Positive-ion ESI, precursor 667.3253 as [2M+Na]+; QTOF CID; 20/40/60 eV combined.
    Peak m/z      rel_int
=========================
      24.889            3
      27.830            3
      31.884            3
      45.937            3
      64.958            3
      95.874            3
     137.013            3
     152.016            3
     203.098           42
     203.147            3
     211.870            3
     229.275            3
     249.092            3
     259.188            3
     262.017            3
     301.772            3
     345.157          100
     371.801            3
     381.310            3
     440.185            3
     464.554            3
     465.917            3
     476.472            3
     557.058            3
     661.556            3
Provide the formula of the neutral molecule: C17H23FN2O3. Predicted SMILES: CCC(CC)(C(=O)O)C(=O)N1CC(N)C(c2cccc(F)c2)C1.
